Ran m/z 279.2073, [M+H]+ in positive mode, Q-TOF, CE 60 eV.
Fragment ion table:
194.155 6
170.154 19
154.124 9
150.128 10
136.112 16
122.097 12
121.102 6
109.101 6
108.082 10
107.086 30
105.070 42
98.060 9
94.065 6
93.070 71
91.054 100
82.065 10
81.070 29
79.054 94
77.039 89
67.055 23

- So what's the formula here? C16H26N2O2
- Proposed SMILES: CC(C)(C#N)CC(=O)N1CCC2(CCC(O)CC2)CC1
